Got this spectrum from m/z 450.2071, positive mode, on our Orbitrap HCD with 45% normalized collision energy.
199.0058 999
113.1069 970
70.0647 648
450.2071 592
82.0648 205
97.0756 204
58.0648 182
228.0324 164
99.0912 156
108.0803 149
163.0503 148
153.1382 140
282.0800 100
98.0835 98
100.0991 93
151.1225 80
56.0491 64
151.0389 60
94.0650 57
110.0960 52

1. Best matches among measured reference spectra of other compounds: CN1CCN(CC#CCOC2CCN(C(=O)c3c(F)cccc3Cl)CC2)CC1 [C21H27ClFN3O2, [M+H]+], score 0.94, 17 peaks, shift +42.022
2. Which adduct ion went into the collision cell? [M+H]+
3. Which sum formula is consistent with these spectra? C22H31N3O5S
4. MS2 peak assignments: 228.0324 C9H10NO4S+; 199.0058 C8H7O4S+; 113.1069 C6H13N2+; 99.0912 C5H11N2+; 97.0756 C5H9N2+; 82.0648 C5H8N+; 70.0647 C4H8N+; 58.0648 C3H8N+
5. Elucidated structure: CN1CCN(CC#CCOC2CCN(S(=O)(=O)c3ccc4c(c3)OCCO4)CC2)CC1
